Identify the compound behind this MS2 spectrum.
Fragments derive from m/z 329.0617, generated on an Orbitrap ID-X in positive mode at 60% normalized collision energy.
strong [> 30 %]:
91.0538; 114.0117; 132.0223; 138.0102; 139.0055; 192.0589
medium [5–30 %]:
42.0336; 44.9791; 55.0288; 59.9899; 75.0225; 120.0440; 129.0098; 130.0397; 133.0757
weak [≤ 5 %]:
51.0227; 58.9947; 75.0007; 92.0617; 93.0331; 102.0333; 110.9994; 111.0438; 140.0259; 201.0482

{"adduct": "[M+H]+", "formula": "C16H13ClN4S", "smiles": "Clc1ccccc1C1Nn2c(Cc3ccccc3)nnc2S1", "name": "3-benzyl-6-(2-chlorophenyl)-5,6-dihydro[1,2,4]triazolo[3,4-b][1,3,4]thiadiazole"}
